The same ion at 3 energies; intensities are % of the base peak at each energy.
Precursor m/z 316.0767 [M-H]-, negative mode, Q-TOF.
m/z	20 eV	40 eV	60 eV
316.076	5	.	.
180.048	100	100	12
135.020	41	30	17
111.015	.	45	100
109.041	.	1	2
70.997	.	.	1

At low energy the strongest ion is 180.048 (C9H10NOS-), but at high energy 111.015 (C5H5NS-) outgrows it.
Assign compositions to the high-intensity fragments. 180.048 C9H10NOS-; 135.020 C6H3N2O2-; 111.015 C5H5NS-. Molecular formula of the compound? C15H15N3O3S. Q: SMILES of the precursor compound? C1(C(=O)Nc2cc(C)c(C(=O)Nc3ncccc3O)s2)CC1. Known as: 5-cyclopropaneamido-N-(3-hydroxypyridin-2-yl)-3-methylthiophene-2-carboxamide.
